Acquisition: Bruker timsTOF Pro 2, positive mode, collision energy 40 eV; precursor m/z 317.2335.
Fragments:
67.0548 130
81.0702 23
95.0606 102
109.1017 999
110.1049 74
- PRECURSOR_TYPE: [M+H]+
- Identify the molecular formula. C18H28N4O
- Assigned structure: Cn1nccc1CN1CCN(C(=O)C2(C)CC3CCC2C3)CC1
